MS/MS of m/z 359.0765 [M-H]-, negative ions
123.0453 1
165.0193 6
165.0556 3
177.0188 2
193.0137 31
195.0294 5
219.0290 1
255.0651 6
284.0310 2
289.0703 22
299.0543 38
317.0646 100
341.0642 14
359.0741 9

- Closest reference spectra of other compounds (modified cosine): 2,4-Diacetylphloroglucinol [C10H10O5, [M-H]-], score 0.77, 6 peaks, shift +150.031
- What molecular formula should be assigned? C18H16O8
- Annotate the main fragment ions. 317.0646 C16H13O7-; 299.0543 C16H11O6-; 193.0137 C9H5O5-
- Which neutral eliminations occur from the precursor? C2H2O (ketene) to 317.0646; C2H4O2 (acetic acid) to 299.0543
- Biosynthetic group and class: Shikimates and Phenylpropanoids / Flavonoids
- Detected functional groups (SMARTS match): ester; ketone; phenol; methoxy; benzene ring
- What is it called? 3-O-acetylpadmatin
- Elucidated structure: COc1cc(O)c2c(c1)OC(c1ccc(O)c(O)c1)C(OC(C)=O)C2=O
- Producing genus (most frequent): Dittrichia
- MS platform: Orbitrap ID-X
- CE: 15% (normalized)
